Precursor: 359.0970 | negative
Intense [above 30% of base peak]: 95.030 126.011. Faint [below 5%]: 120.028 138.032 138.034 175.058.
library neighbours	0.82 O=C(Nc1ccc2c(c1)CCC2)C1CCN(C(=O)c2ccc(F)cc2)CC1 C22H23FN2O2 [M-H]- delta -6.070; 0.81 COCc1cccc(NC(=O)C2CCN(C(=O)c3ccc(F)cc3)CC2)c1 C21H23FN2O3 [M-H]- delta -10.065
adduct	[M-H]-
formula	C19H18ClFN2O2
fragments	175.058 C11H8FO-, 126.011 C6H5ClN-, 95.030 C6H4F-
groups	amide, benzene ring, piperidine, aryl fluoride, aryl chloride
smiles	O=C(Nc1ccc(Cl)cc1)C1CCN(C(=O)c2ccc(F)cc2)CC1
instrument	Bruker timsTOF Pro 2
collision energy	60 eV
ccs	191.0
